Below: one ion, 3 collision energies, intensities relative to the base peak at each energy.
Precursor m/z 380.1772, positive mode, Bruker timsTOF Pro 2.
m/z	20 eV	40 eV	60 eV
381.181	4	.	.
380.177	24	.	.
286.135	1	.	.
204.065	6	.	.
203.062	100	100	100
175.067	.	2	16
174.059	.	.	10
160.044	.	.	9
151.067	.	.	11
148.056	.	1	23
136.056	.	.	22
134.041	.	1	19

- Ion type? [M+H]+
- Elemental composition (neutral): C22H22FN3O2
- Give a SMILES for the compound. Cc1c(C(=O)N2CCC(Oc3ccccc3)CC2)cnn1-c1ccc(F)cc1
